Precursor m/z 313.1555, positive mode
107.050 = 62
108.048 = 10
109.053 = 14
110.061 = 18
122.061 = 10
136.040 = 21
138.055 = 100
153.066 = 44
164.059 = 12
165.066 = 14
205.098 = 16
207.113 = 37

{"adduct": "[M+H]+", "formula": "C18H20N2O3", "fragments": "207.113 C11H15N2O2+, 153.066 C7H9N2O2+, 138.055 C7H8NO2+, 136.040 C7H6NO2+, 107.050 C7H7O+", "groups": "amide, phenol, benzene ring, pyridine", "smiles": "Cn1cc(C(=O)N(Cc2ccc(O)cc2)CC2CC2)ccc1=O", "instrument": "Bruker timsTOF Pro 2", "collision_energy": "40 eV", "ccs": "177.5"}
